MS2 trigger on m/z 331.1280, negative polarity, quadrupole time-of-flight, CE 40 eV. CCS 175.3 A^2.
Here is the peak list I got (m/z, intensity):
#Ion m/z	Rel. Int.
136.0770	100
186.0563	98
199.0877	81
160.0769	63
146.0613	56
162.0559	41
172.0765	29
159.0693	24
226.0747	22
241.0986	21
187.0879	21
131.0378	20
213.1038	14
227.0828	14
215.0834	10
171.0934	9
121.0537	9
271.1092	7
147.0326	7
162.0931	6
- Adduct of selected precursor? [M-H]-
- What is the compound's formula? C15H19F3N2O3
- Write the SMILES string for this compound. CCc1ccc(O)c(NC(=O)C2COCCN2CC(F)(F)F)c1
